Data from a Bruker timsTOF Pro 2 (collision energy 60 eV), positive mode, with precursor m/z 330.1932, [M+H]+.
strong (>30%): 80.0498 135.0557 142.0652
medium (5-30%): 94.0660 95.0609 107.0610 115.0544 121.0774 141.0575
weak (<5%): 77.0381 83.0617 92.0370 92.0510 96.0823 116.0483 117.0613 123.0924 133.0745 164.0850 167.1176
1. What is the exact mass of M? 329.1852
2. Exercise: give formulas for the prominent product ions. 135.0557 C7H7N2O+; 107.0610 C6H7N2+; 80.0498 C5H6N+
3. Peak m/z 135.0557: C7H7N2O+
4. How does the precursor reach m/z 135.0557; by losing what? C10H17N3O
5. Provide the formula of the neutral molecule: C17H23N5O2
6. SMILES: CNc1ccc(C(=O)NCC2CCCOC2c2ccnn2C)cn1
